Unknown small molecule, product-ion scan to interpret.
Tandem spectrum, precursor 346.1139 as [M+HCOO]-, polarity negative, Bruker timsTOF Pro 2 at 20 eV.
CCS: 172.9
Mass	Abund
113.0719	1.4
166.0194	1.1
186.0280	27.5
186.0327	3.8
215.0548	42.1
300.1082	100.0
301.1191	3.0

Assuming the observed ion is [M+HCOO]-, M is 346.1139 - 44.9982 = 301.1157 Da.
Of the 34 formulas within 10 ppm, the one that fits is C12H14F3N5O (+2.2 ppm, RDBE 7).
Taking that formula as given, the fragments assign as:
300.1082 C12H13F3N5O-, loss of formic acid from the adduct (CH2O2)
215.0548 C8H6F3N4-, loss of C5H9NO3
186.0280 C7H3F3N3-, loss of C6H12N2O3
Structural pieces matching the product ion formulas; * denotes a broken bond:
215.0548 *NCc1nnc2ccc(C(F)(F)F)cn12
186.0280 *c1nnc2ccc(C(F)(F)F)cn12
The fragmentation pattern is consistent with CC(C)NC(=O)NCc1nnc2ccc(C(F)(F)F)cn12, formula C12H14F3N5O.
Positional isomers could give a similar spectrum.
